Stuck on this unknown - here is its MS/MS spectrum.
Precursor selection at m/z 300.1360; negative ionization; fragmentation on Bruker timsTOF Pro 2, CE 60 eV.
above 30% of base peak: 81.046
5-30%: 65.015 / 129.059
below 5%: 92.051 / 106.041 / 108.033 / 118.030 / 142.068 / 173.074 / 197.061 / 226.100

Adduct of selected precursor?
[M-H]-
Anyone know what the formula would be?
C16H19N3O3
Molecule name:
ethyl 3-[4-(3-methyl-1H-pyrazole-5-amido)phenyl]propanoate
Elucidated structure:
CCOC(=O)CCc1ccc(NC(=O)c2cc(C)n[nH]2)cc1
